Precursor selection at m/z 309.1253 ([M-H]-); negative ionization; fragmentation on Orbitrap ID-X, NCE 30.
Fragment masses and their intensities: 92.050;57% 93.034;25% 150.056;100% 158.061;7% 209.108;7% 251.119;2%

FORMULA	C18H18N2O3
SMILES	O=C(COc1ccccc1)NC1CC(=O)N(c2ccccc2)C1
